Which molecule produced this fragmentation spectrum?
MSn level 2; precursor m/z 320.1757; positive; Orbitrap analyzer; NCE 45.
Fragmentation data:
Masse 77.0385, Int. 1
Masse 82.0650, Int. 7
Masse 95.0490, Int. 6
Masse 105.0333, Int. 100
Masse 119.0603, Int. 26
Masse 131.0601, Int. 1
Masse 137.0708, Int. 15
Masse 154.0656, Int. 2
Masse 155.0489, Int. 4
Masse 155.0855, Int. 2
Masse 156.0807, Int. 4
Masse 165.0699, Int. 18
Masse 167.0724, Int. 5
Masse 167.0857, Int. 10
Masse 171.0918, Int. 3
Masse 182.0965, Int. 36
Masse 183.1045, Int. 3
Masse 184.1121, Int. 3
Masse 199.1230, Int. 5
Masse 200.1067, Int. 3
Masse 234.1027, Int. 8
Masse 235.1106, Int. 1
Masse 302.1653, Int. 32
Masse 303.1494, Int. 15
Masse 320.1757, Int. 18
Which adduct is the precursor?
[M+H]+
Monoisotopic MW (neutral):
319.1685
Elemental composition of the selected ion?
C20H22N3O+
Base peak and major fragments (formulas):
302.1653 C20H20N3+; 182.0965 C13H12N+; 105.0333 C7H5O+
Which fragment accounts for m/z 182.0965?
C13H12N+
Neutral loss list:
H2O (water) to 302.1653
Which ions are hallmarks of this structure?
105.0333 = benzoyl
Write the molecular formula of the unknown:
C20H21N3O
How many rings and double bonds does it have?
12
Q: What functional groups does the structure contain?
amide; benzene ring
Give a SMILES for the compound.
c1ccc(C(=O)NNC2=NC3(CCCC3)Cc3ccccc32)cc1
